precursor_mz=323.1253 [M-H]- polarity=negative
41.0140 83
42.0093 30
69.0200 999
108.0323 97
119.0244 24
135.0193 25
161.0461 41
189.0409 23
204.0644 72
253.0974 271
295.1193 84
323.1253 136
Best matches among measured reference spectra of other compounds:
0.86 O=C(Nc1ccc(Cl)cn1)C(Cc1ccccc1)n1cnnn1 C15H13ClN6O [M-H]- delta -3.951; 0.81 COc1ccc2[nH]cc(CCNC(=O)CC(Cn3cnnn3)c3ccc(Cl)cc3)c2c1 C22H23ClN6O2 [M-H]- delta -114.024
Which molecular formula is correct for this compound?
C16H16N6O2
Which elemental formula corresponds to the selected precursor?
C16H15N6O2-
Annotate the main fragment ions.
253.0974 C15H13N2O2-, 69.0200 CHN4-
Inferred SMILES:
COc1ncccc1NC(=O)C(Cc1ccccc1)n1cnnn1
Instrument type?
Orbitrap ID-X
Energy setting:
stepped or merged NCE 15/20/60
